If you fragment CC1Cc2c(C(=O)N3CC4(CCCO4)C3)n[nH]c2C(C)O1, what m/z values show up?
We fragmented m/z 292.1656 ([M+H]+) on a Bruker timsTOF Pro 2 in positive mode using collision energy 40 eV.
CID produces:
**dominant** 179.0822 [C9H11N2O2+],135.0561 [C7H7N2O+]
**intermediate** 114.0925 [C6H12NO+]
**minor** 77.0398 [C6H5+],97.0655 [C6H9O+]
